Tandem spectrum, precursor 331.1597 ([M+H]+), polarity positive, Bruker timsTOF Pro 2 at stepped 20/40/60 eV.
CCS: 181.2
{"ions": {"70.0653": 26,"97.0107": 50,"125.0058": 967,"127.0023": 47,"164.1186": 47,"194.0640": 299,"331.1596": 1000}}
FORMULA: C17H22N4OS
SMILES: Cc1ccc(C(=O)N2CCN(c3ccnc(C(C)C)n3)CC2)s1
